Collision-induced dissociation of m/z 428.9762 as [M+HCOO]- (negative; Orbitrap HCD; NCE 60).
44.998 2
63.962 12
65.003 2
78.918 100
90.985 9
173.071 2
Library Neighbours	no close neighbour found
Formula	C14H13BrN2O4S
Fragments	90.985 C2H3O2S-; 78.918 Br-; 63.962 O2S-
Diagnostic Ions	78.918 = bromide
Rdbe	9
Groups	amide, aniline nitrogen, sulfonamide, benzene ring, furan, aryl bromide
Smiles	O=C(Nc1cccc(N2CCCS2(=O)=O)c1)c1ccc(Br)o1
